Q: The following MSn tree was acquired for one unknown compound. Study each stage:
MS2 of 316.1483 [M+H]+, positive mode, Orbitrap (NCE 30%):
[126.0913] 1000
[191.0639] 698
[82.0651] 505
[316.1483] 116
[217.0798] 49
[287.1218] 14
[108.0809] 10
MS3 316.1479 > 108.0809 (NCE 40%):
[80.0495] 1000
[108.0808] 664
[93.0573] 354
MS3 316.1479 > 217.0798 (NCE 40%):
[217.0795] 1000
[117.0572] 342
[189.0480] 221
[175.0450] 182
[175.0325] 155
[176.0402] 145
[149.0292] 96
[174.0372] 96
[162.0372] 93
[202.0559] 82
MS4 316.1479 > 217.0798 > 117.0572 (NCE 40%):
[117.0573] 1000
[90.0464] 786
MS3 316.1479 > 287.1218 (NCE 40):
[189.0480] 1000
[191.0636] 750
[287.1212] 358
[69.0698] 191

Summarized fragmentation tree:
C17H22N3OS+ -(C10H12N2OS)-> C7H10N+
C17H22N3OS+ -(C5H9NO)-> C12H13N2S+
C17H22N3OS+ -(CH3N)-> C16H19N2OS+
{"formula": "C17H21N3OS", "smiles": "O=C(CCC1CCNC1)Nc1ccc2nc(C3CC3)sc2c1"}
